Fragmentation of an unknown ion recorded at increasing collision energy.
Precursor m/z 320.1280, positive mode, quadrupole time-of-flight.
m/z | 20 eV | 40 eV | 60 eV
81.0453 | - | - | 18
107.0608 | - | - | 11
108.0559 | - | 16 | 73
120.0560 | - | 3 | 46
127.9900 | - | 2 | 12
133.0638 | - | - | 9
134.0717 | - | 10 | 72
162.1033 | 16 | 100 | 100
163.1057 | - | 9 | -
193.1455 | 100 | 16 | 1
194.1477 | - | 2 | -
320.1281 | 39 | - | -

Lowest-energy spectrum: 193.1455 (C10H17N4+) on top. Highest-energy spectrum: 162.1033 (C9H12N3+) on top.
Which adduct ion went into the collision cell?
[M+H]+
Which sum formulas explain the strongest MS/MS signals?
193.1455 C10H17N4+; 162.1033 C9H12N3+; 134.0717 C7H8N3+; 127.9900 C5H3ClNO+; 120.0560 C6H6N3+; 108.0559 C5H6N3+; 107.0608 C6H7N2+; 81.0453 C4H5N2+
Suggest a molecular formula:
C15H18ClN5O
What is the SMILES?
CN(C(=O)c1cc(Cl)c[nH]1)C1CCCN(c2cccnn2)C1
What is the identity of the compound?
4-chloro-N-methyl-N-[1-(pyridazin-3-yl)piperidin-3-yl]-1H-pyrrole-2-carboxamide
